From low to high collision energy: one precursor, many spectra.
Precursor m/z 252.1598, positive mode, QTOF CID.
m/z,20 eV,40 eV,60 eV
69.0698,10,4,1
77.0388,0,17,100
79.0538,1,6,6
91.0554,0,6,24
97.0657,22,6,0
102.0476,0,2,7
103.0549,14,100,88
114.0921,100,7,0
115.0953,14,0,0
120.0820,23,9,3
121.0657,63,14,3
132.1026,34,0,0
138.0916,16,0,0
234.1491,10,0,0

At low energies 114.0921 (C6H12NO+) dominates the spectrum; 77.0388 (C6H5+) does so at high energies.
Question: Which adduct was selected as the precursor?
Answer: [M+H]+
Question: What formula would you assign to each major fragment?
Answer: 234.1491 C14H20NO2+; 138.0916 C8H12NO+; 132.1026 C6H14NO2+; 121.0657 C8H9O+; 120.0820 C8H10N+; 114.0921 C6H12NO+; 103.0549 C8H7+; 97.0657 C6H9O+
Question: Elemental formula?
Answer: C14H21NO3
Question: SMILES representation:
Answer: CC(C)C(O)CC(=O)NC(CO)c1ccccc1
